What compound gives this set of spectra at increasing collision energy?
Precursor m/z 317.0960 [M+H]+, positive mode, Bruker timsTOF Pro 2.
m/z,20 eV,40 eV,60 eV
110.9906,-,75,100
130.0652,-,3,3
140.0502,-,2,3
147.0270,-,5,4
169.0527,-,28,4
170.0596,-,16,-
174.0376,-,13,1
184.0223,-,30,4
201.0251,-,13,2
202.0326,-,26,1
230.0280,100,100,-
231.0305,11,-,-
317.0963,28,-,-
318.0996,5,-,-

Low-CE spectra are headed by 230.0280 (C12H8NO2S+); high-CE spectra are headed by 110.9906 (C5H3OS+).
FORMULA	C16H16N2O3S
NAME	N-[3-(morpholine-4-carbonyl)phenyl]thiophene-2-carboxamide
SMILES	O=C(Nc1cccc(C(=O)N2CCOCC2)c1)c1cccs1
